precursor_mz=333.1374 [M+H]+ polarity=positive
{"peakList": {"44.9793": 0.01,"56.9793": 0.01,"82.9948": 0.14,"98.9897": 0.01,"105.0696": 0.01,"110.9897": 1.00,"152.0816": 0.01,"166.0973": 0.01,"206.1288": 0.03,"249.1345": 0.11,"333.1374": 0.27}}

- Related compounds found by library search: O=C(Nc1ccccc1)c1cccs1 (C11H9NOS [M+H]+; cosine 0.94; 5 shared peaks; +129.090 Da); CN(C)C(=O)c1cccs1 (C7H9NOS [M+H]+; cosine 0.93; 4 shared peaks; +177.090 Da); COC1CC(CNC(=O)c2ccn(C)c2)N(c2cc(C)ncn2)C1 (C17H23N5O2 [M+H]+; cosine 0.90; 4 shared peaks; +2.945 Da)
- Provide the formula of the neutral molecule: C16H20N4O2S
- Major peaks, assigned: 249.1345 C12H17N4O2+; 110.9897 C5H3OS+; 82.9948 C4H3S+
- Deduced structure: C1(c2nn(C)c(=O)n2C2CC2)CCN(C(=O)c2cccs2)CC1
- Which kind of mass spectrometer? Orbitrap ID-X, MSn scans merged into one pseudo-MS2
- CE: merged NCE 20/30/40/60
